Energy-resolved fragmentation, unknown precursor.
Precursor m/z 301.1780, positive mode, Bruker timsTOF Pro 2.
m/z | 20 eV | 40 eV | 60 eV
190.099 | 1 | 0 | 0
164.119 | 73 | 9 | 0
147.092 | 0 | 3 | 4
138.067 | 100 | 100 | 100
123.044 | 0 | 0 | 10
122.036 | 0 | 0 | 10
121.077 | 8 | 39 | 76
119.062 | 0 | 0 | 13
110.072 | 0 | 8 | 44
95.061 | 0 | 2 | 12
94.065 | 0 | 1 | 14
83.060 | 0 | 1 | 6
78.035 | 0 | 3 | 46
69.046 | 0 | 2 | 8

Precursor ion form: [M+H]+. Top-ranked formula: C15H20N6O. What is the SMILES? Cc1cc(NC(=O)N2CCN(c3ccccn3)CC2)nn1C.
